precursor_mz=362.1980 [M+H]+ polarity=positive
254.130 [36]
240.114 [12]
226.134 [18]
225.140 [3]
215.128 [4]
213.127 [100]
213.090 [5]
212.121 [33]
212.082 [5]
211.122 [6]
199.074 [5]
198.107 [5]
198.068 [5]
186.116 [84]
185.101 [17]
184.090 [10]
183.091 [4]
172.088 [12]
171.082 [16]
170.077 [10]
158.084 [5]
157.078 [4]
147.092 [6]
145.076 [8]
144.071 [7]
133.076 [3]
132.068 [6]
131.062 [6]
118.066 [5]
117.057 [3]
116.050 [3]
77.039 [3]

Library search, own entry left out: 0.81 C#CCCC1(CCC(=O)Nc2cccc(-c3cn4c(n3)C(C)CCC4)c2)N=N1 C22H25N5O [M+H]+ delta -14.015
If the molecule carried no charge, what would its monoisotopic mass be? 361.1903
Deduce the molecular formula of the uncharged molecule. C21H23N5O
Composition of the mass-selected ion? C21H24N5O+
Proposed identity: 3-[3-(but-3-yn-1-yl)-3H-diazirin-3-yl]-N-(4-{5H,6H,7H,8H-imidazo[1,2-a]pyridin-2-yl}phenyl)propanamide
Molecular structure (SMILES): C#CCCC1(CCC(=O)Nc2ccc(-c3cn4c(n3)CCCC4)cc2)N=N1
Instrument: Bruker timsTOF Pro 2
Energy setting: 60 eV
Collision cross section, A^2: 203.2
